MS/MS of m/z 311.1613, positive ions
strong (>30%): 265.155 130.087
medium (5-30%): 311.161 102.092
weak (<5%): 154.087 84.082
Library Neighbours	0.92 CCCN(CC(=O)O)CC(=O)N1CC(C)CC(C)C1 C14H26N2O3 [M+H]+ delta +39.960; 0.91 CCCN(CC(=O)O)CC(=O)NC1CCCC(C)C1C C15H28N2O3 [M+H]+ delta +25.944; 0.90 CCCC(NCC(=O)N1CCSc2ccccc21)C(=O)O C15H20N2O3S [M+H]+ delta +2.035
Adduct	[M+H]+
Neutral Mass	310.1529
Formula	C15H22N2O5
Fragments	265.155 C14H21N2O3+; 130.087 C6H12NO2+; 102.092 C5H12NO+
Groups	carboxylic acid, amide, methoxy, tertiary amine, benzene ring
Smiles	CCC(C(=O)O)N(C)CC(=O)Nc1cc(OC)cc(OC)c1
Instrument	Bruker timsTOF Pro 2
Collision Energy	20 eV
Ccs	176.1
